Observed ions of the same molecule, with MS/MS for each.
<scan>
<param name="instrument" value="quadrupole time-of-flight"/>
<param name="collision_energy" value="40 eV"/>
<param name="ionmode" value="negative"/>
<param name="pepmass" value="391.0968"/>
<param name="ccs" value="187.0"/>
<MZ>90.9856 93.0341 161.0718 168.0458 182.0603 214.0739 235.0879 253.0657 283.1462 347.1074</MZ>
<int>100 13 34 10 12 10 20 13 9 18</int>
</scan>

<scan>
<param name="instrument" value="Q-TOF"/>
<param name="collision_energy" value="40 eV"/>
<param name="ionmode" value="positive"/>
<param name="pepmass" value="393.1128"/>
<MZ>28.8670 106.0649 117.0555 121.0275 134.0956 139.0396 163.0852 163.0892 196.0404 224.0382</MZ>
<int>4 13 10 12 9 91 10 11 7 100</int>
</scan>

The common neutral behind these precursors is 392.1041 from 391.0968 as [M-H]-, 392.1055 from 393.1128 as [M+H]+.
FORMULA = C18H20N2O6S
FRAGMENTS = from the [M-H]- precursor, 347.1074 C17H19N2O4S-; 253.0657 C11H13N2O3S-; 235.0879 C15H11N2O-; 161.0718 C9H9N2O-; 90.9856 C2H3O2S-
SMILES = Cc1oc(CN(C)C(=O)c2cccc(N3CCCS3(=O)=O)c2)cc1C(=O)O
